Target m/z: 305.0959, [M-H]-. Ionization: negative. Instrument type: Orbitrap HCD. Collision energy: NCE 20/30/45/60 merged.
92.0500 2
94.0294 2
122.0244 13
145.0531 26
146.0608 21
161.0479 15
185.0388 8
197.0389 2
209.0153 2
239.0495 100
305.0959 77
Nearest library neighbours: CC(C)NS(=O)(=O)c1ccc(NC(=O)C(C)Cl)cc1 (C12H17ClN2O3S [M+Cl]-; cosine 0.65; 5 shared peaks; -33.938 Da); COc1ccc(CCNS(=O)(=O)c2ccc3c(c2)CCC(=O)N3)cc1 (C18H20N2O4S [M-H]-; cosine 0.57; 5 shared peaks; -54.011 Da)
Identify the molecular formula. C15H18N2O3S
Name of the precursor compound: N-[4-(methylsulfamoyl)phenyl]bicyclo[2.2.1]hept-5-ene-2-carboxamide
Resolved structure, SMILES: CNS(=O)(=O)c1ccc(NC(=O)C2CC3C=CC2C3)cc1
